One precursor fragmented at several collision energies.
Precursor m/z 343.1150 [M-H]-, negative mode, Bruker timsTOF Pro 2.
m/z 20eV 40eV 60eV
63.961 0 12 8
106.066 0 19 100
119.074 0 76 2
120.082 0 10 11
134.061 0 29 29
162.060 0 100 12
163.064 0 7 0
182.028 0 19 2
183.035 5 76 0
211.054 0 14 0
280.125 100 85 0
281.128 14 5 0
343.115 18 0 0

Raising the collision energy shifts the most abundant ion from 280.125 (C14H20N2O2S-) to 106.066 (C7H8N-).
1. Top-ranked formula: C15H24N2O3S2
2. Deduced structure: Cc1c(CS(C)=O)cccc1NS(=O)(=O)N1CCCCCC1
